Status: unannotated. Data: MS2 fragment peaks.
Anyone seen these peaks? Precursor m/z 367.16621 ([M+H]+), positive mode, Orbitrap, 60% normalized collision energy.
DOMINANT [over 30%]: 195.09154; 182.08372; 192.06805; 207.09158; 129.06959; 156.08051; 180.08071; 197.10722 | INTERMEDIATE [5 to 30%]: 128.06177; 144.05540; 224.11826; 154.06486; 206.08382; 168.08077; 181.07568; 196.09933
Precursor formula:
C22H19N6+
Interpret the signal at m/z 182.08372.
C12H10N2+
What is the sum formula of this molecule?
C22H18N6
Into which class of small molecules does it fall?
Benzonitriles
Predicted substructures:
aniline nitrogen, nitrile, benzene ring, pyrimidine
Give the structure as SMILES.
Cc1cc(C=CC#N)cc(C)c1Nc1ccnc(Nc2ccc(C#N)cc2)n1
So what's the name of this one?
Rilpivirine
